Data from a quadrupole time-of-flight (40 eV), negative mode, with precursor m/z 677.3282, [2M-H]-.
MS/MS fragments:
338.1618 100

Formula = C18H21N5O2
